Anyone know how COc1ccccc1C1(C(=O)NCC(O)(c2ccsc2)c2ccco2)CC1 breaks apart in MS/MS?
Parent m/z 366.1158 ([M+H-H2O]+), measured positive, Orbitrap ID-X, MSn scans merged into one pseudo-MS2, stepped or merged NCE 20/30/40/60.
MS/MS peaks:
# up to 5%
79.0541 / 95.0491 / 104.0620 / 117.0696 / 128.0620 / 129.0697
# 5 to 30%
65.0385 / 77.0385 / 78.0464 / 103.0542 / 107.0489 / 115.0541 / 119.0853 / 131.0491 / 132.0567 / 366.1148
# over 30%
91.0540 / 147.0802 / 175.0753
